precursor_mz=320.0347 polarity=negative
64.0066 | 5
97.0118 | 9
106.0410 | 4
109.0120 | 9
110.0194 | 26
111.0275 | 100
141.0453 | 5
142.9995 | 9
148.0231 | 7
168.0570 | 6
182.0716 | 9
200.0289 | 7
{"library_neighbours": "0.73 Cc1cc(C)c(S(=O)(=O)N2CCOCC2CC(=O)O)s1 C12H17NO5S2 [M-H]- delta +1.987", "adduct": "[M-H]-", "neutral_mass": "321.0417", "formula": "C11H13F2N3O2S2", "fragments": "111.0275 C6H7S-; 109.0120 C6H5S-; 106.0410 C5H4N3-; 97.0118 C5H5S-", "smiles": "Cc1cc(S(=O)(=O)Nc2c(C(F)F)n[nH]c2C)c(C)s1", "instrument": "Bruker timsTOF Pro 2", "collision_energy": "60 eV", "ccs": "161.9"}
